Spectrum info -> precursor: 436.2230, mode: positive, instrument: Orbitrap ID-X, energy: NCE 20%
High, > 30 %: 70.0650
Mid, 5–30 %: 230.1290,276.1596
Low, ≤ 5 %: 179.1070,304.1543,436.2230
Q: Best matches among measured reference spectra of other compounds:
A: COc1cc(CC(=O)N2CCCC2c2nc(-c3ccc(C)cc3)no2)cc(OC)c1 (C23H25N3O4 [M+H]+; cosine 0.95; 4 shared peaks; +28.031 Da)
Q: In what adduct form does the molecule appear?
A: [M+H]+
Q: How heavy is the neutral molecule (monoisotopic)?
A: 435.2158
Q: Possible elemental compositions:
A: C25H29N3O4 (-0.2 ppm), C20H38ClN3OS2 (+2.9 ppm), C18H31F6N3S (+3.3 ppm), C22H36ClF2NOS (-3.9 ppm); 56 CHNOPSFCl formulas within 5 ppm
Q: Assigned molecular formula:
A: C25H29N3O4
Q: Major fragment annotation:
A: 276.1596 C16H22NO3+, 230.1290 C13H16N3O+, 179.1070 C11H15O2+, 70.0650 C4H8N+
Q: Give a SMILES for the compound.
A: c1cccc(C)c1-c1noc(C2CCCN2C(=O)Cc2ccc(OCC)c(OCC)c2)n1
Q: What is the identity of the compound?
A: 2-(3,4-DIETHOXYPHENYL)-1-{2-[3-(2-METHYLPHENYL)-1,2,4-OXADIAZOL-5-YL]PYRROLIDIN-1-YL}ETHAN-1-ONE
